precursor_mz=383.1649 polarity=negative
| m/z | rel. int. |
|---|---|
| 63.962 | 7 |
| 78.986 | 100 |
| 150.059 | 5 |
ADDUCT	[M+HCOO]-
FORMULA	C17H26N2O3S
GROUPS	sulfone, urea, benzene ring
NAME	3-(4-methanesulfonylbutan-2-yl)-1-[(2-methyl-2,3-dihydro-1H-inden-2-yl)methyl]urea
SMILES	CC(CCS(C)(=O)=O)NC(=O)NCC1(C)Cc2ccccc2C1
INSTRUMENT	Bruker timsTOF Pro 2
COLLISION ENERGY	40 eV
CCS	194.0
